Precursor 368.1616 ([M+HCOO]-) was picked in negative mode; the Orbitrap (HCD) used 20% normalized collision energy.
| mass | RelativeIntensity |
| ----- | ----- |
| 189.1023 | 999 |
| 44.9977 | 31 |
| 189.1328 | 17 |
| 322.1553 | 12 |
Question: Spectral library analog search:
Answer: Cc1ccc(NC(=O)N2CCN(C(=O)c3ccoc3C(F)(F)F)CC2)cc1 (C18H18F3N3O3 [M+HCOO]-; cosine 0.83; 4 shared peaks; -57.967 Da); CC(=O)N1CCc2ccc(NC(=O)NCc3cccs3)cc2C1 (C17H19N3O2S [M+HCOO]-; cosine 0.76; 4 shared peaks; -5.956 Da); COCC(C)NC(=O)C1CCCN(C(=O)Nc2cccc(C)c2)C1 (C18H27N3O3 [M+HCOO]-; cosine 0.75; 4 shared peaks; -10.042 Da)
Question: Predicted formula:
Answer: C19H21N3O2
Question: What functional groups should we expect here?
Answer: amide, urea, benzene ring
Question: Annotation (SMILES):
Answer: CCNC(=O)C1Cc2ccccc2N1C(=O)NCc1ccccc1
